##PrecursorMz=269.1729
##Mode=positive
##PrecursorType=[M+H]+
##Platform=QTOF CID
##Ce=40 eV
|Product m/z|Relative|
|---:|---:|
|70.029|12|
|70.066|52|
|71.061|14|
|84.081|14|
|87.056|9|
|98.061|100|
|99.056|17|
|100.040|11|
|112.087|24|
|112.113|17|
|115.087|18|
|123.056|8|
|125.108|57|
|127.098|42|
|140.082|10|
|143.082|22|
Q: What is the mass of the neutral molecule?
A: 268.1648
Q: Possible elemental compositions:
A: C9H25N4O3P (-3.0 ppm), C11H20N6O2 (+3.2 ppm), C15H24O4 (-6.8 ppm); 11 CHNOPSFCl formulas within 10 ppm
Q: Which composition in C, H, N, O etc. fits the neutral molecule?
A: C11H20N6O2
Q: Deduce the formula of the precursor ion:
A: C11H21N6O2+
Q: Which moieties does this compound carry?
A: amide
Q: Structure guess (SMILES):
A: CC(NC(=O)C(C)n1nnnc1C(C)(C)C)C(N)=O
